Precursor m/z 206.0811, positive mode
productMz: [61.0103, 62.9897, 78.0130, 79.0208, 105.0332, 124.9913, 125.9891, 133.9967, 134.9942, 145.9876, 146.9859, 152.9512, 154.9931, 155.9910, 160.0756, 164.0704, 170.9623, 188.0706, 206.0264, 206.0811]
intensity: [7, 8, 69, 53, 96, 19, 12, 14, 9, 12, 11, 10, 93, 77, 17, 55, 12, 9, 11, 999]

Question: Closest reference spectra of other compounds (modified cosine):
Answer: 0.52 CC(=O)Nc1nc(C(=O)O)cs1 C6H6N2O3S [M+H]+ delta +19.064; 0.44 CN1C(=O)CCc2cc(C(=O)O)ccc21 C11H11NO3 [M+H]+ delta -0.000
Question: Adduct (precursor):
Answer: [M+H]+
Question: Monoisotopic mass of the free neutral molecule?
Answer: 205.0739
Question: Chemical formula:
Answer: C11H11NO3
Question: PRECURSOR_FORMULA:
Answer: C11H12NO3+
Question: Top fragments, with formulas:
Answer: 164.0704 C9H10NO2+, 105.0332 C7H5O+
Question: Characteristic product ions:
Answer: 105.0332 = benzoyl
Question: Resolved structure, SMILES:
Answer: O=C(O)c1ccc2c(c1)N(C)C(=O)CC2
Question: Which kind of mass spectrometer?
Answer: Orbitrap ID-X
Question: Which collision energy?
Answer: 20% (normalized)
